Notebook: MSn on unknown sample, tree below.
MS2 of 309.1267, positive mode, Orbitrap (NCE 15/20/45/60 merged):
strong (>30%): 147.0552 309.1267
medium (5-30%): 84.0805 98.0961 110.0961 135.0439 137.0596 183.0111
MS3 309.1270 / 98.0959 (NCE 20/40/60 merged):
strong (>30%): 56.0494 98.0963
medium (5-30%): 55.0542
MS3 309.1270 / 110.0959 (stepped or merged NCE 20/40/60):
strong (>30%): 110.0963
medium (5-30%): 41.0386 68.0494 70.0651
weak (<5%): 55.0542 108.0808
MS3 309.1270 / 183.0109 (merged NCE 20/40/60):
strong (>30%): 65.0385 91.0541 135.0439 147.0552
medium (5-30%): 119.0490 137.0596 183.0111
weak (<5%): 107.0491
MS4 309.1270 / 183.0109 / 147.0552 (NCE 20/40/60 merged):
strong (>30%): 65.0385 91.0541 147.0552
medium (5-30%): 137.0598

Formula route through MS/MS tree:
C15H21N2O3S+, minus C9H9NO3S gives C6H12N+
C15H21N2O3S+, minus C8H9NO3S gives C7H12N+
C15H21N2O3S+, minus C7H14N2 gives C8H7O3S+
Adduct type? [M+H]+
Give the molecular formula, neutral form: C15H20N2O3S
Proposed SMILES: O=S(=O)(c1ccc2c(c1)CCO2)N1CC(N2CCCC2)C1
